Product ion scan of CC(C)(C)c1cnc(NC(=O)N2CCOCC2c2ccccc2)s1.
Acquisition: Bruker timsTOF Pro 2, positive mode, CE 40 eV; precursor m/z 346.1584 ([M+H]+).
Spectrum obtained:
strong (>30%): 183.0595 [C8H11N2OS+] 226.1015 [C10H16N3OS+]
medium (5-30%): 70.0297 [C3H4NO+] 128.0499 [C9H6N+] 157.0800 [C7H13N2S+] 164.1079 [C10H14NO+] 168.0356 [C7H8N2OS+] 190.0870 [C11H12NO2+]
weak (<5%): 72.0454 [C3H6NO+] 103.0546 [C8H7+] 146.0606 [C9H8NO+] 172.0763 [C11H10NO+]
